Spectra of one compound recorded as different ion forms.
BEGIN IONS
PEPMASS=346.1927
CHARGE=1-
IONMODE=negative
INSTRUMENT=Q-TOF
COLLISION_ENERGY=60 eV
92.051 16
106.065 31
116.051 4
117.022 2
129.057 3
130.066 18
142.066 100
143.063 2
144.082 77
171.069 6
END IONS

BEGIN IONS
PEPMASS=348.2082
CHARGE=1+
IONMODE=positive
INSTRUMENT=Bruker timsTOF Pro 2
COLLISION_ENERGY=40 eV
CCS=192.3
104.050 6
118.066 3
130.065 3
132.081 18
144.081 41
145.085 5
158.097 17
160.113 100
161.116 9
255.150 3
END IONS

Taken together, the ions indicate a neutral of 347.2000 from 346.1927 as [M-H]-, 347.2009 from 348.2082 as [M+H]+.
formula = C22H25N3O
fragments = from the [M+H]+ precursor, 160.113 C11H14N+; 158.097 C11H12N+; 144.081 C10H10N+; 132.081 C9H10N+; 104.050 C7H6N+
smiles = Cc1cccc2c(CC(=O)NC3CCCN(c4ccccc4)C3)c[nH]c12
